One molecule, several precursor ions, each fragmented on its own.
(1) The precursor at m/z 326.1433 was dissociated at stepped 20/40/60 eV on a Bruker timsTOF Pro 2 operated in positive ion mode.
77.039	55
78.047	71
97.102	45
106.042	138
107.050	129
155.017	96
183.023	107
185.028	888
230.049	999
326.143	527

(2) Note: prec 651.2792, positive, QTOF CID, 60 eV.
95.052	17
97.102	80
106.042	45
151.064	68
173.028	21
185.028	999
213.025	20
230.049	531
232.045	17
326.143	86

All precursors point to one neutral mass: 325.1360 from 326.1433 as [M+H]+, 325.1360 from 651.2792 as [2M+H]+.
Formula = C16H23NO4S
Fragments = from the [2M+H]+ precursor, 326.143 C16H24NO4S+; 230.049 C9H12NO4S+; 185.028 C8H9O3S+; 106.042 C7H6O+; 97.102 C7H13+
Smiles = CS(=O)(=O)c1ccc(OCC(=O)NC2CCCCCC2)cc1
